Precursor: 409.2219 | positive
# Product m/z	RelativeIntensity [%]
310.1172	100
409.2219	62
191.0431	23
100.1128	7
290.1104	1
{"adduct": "[M+H]+", "formula": "C21H27F3N4O", "precursor_ion": "C21H28F3N4O+", "groups": "amide; tertiary amine; benzene ring; piperidine; pyrazole; trifluoromethyl", "smiles": "CCn1cc(C(=O)NCC(c2ccccc2)N2CCC(C)CC2)c(C(F)(F)F)n1", "instrument": "Bruker timsTOF Pro 2", "collision_energy": "20 eV", "ccs": "199.2"}
